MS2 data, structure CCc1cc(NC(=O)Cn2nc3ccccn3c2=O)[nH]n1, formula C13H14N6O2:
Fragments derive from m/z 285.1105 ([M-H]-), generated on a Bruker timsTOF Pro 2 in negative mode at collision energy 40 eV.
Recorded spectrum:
mz|Abund|assignment
91.0308|8|C5H3N2-
93.0463|7|C5H5N2-
110.0725|25|C5H8N3-
120.0562|2|C6H6N3-
121.0275|21|
134.0358|31|C6H4N3O-
136.0515|100|C6H6N3O-
165.0783|3|C7H9N4O-
192.0646|7|C8H8N4O2-
Ion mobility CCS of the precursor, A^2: 171.5
